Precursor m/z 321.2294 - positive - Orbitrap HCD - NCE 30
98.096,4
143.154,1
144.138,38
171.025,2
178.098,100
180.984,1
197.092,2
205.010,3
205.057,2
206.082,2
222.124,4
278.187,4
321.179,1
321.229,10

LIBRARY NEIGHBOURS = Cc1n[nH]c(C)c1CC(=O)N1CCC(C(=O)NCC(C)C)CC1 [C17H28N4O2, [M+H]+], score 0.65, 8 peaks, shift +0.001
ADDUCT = [M+H]+
CANDIDATE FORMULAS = C10H28N10S (+0.7 ppm), C17H28N4O2 (+2.8 ppm), C16H33ClN2O2 (-2.9 ppm), C17H36OS2 (+4.3 ppm); 6 CHNOPSFCl formulas within 5 ppm
FORMULA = C17H28N4O2
FRAGMENTS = 178.098 C9H12N3O+, 144.138 C8H18NO+, 98.096 C6H12N+
GROUPS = urea; piperidine; pyrimidine
SMILES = CCOCC1CCCN(C(=O)Nc2cnc(C(C)(C)C)nc2)C1
